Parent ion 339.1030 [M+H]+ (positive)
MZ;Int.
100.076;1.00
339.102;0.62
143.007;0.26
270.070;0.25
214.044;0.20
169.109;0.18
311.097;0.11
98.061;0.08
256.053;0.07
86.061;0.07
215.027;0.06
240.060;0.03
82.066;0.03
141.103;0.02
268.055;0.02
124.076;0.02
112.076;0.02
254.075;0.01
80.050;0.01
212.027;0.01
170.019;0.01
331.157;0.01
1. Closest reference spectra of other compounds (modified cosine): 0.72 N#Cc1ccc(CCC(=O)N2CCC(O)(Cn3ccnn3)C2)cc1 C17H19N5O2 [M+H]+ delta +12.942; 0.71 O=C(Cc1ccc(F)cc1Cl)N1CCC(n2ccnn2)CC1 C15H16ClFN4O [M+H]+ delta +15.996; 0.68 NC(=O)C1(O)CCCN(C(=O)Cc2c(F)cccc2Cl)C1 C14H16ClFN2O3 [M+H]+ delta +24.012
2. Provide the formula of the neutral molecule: C15H16ClFN4O2
3. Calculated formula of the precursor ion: C15H17ClFN4O2+
4. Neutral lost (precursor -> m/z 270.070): C2H3N3
5. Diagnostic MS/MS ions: 100.076 = methylene-morpholinium
6. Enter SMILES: O=C(Cc1c(F)cccc1Cl)N1CCOC(Cn2ccnn2)C1
7. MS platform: Bruker timsTOF Pro 2
8. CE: 20 eV
9. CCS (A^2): 171.0
